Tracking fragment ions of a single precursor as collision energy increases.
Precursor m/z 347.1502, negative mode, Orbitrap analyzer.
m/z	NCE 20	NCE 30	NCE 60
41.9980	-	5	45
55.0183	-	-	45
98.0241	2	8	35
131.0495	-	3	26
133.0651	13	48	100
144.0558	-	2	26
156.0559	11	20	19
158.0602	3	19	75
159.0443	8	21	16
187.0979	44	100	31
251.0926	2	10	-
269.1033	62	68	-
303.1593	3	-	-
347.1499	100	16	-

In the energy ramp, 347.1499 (C20H19N4O2-) starts as the base peak and 133.0651 (C9H9O-) ends as it.
Anyone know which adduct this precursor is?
[M-H]-
Assign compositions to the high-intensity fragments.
269.1033 C14H13N4O2-, 187.0979 C10H11N4-, 159.0443 C10H7O2-, 158.0602 C10H8NO-, 156.0559 C9H6N3-, 144.0558 C8H6N3-, 133.0651 C9H9O-, 131.0495 C9H7O-
Give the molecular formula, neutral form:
C20H20N4O2
Can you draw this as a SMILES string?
Cn1cc(-c2ncccc2CNC(=O)CCC(=O)c2ccccc2)cn1
